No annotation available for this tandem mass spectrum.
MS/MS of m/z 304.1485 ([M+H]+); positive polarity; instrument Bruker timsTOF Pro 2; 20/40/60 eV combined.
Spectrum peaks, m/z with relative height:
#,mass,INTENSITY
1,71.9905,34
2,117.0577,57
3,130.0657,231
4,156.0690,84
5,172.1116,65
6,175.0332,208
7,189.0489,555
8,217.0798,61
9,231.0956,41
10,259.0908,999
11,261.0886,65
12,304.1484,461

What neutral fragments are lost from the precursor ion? C2H7N (dimethylamine or ethylamine) to 259.0908. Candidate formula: C16H21N3OS. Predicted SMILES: CCNC(=O)CSc1nccn1-c1ccc(C(C)C)cc1. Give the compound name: N-ethyl-2-({1-[4-(propan-2-yl)phenyl]-1H-imidazol-2-yl}sulfanyl)acetamide.
